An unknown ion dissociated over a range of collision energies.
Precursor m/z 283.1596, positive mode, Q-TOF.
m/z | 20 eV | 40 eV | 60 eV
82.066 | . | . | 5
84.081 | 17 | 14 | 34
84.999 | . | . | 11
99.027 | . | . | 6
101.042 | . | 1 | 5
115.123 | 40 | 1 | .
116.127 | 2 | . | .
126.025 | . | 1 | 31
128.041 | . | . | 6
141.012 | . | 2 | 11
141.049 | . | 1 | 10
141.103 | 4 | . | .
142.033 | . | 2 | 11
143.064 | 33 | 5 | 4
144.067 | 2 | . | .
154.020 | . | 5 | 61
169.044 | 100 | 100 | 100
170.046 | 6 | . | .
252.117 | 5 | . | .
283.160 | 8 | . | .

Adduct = [M+H]+
Fragments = 169.044 C7H9N2OS+; 154.020 C6H6N2OS+; 143.064 C6H11N2S+; 141.012 C5H5N2OS+; 126.025 C5H6N2S+; 115.123 C6H15N2+; 84.081 C5H10N+
Formula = C13H22N4OS
Smiles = CCc1nc(NC(=O)N2CCCC2CNC)sc1C
